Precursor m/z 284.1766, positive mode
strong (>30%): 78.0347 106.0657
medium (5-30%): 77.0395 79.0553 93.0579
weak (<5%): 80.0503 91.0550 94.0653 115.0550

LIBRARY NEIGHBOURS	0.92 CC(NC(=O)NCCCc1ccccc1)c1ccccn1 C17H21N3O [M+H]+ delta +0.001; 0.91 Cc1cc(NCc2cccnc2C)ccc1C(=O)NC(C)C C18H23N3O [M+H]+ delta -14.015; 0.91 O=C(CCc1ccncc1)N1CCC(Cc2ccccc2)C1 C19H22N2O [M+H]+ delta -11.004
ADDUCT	[M+H]+
FORMULA	C17H21N3O
FRAGMENTS	106.0657 C7H8N+; 93.0579 C6H7N+; 78.0347 C5H4N+
DIAGNOSTIC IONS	91.0550 = benzyl/tropylium; 77.0395 = phenyl
SMILES	c1cccc(C(N)C(C)C(=O)NCCc2ccccn2)c1
INSTRUMENT	Bruker timsTOF Pro 2
COLLISION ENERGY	60 eV
CCS	165.2
